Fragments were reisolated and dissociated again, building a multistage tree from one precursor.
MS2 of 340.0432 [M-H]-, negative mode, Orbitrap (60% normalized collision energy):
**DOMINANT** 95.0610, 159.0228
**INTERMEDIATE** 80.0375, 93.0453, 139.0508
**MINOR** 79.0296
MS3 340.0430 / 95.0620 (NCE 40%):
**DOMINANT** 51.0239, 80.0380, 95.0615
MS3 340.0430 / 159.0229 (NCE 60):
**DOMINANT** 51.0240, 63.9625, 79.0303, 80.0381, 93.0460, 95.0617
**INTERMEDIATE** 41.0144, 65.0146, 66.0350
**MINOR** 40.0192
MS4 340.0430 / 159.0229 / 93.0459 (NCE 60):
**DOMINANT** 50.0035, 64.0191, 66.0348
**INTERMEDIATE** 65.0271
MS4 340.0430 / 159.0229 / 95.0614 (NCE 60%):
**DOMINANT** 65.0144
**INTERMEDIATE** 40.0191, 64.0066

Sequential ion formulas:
C13H14N3O4S2-, minus C8H7NO4S2 gives C5H7N2-
C13H14N3O4S2-, minus C8H7NO2S gives C5H7N2O2S-, minus H2O2S gives C5H5N2-
C13H14N3O4S2-, minus C8H7NO2S gives C5H7N2O2S-, minus O2S gives C5H7N2-
Neutral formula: C13H15N3O4S2. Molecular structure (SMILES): Cc1c(S(=O)(=O)N2CCc3sccc3C2C(=O)O)cnn1C.
